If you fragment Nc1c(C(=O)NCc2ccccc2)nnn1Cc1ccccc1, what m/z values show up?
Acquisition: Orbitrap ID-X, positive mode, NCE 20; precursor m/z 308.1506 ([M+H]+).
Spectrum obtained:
Major [over 30%]:
91.054	173.071
Moderate [5 to 30%]:
106.065	145.076	147.091	235.123	291.124	308.150
